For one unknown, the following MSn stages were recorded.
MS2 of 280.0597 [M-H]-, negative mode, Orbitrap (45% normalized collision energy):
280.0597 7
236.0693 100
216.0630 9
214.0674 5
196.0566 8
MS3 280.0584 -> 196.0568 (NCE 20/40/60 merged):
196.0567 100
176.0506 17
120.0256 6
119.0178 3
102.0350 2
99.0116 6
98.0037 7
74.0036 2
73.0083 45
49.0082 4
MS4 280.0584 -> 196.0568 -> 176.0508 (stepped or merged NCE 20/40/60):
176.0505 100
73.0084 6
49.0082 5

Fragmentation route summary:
C14H9F3NO2- -(CH2F2O2)-> C13H7FN- -(FH)-> C13H6N-
{"formula": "C14H10F3NO2", "smiles": "O=C(O)c1ccc(Nc2ccc(C(F)(F)F)cc2)cc1"}
